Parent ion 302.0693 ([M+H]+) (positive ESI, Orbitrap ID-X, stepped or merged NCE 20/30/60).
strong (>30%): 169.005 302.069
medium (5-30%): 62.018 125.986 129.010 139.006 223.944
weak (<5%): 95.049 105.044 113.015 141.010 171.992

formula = C15H12ClN3O2
smiles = COc1ccc(Cl)cc1C(=O)Nc1nc2ccccc2[nH]1
